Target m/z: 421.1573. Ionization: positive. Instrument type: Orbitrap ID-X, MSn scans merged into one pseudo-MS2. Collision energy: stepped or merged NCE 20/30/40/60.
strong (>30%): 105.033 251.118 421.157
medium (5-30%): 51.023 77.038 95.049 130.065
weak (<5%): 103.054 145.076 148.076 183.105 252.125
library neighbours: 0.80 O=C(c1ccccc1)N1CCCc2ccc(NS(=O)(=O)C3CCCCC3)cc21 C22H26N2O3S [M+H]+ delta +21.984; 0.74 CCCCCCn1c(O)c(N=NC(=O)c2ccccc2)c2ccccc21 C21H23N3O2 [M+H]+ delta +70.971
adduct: [M+H]+
candidate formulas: C23H26ClFO4 (-0.8 ppm), C24H24N2O3S (-1.8 ppm), C18H23F3N2O6 (-1.9 ppm), C17H31Cl2FO6 (+4.4 ppm); 91 CHNOPSFCl formulas within 5 ppm
formula: C24H24N2O3S
smiles: Cc1ccc(C)c(S(=O)(=O)Nc2ccc3c(c2)CCCN3C(=O)c2ccccc2)c1
